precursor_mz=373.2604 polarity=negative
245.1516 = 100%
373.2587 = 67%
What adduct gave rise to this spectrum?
[M-H]-
What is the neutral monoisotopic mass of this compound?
374.2682
Formula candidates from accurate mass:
C21H42OS2 (-0.1 ppm), C16H35ClN8 (+1.0 ppm), C21H34N4O2 (-1.3 ppm), C16H34F4N4O (+2.1 ppm); 9 CHNOPSFCl formulas within 5 ppm
Formula:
C21H34N4O2
Substructures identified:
tertiary amine, nitrile, morpholine
Proposed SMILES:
CCCCC1CCC(c2nc(C#N)c(NCCCN3CCOCC3)o2)CC1
Instrument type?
Orbitrap ID-X
Which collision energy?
NCE 20
